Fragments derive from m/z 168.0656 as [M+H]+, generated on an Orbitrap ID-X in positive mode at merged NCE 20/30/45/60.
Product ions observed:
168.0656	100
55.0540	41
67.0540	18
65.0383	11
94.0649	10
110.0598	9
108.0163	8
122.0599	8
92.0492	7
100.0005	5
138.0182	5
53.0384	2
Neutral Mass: 167.0582
Formula: C8H9NO3
Fragments: 110.0598 C6H8NO+; 94.0649 C6H8N+; 55.0540 C4H7+
Groups: carboxylic acid
Smiles: O=C(O)c1coc(CC2CC2)n1
